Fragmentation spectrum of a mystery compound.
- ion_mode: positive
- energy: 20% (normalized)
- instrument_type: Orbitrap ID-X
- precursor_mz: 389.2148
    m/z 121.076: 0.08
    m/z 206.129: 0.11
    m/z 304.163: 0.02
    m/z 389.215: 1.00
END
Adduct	[M+H]+
Formula	C21H26F2N4O
Smiles	Cn1ccnc1C1CN(CCCc2c(F)cccc2F)CC1NC(=O)C1CC1
